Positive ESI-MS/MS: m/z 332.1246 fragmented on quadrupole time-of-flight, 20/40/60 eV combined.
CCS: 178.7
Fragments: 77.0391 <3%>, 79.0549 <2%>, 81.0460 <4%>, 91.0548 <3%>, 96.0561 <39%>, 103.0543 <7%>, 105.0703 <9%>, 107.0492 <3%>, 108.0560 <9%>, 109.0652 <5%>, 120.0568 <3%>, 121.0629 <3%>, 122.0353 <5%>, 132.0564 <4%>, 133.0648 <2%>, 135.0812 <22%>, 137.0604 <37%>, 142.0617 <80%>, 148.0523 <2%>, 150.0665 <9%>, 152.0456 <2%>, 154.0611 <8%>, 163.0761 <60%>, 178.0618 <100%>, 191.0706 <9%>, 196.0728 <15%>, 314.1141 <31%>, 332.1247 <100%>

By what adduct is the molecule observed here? [M+H]+
What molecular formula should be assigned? C16H17N3O5
Molecular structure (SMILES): COc1ccc2c(c1)OCC(C(=O)Nc1ccn(CC(=O)O)n1)C2
